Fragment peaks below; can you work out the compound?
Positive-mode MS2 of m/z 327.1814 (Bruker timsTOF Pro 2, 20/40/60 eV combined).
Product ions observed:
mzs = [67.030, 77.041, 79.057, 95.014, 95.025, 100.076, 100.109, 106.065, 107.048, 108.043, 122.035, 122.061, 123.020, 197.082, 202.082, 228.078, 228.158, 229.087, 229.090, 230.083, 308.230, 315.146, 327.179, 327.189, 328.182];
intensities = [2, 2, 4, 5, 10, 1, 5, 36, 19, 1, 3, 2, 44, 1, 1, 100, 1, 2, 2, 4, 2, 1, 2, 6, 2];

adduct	[M+H]+
formula	C18H22N4O2
smiles	CC1CCCN(Cc2ccc(NC(=O)c3ccc(=O)[nH]n3)cc2)C1
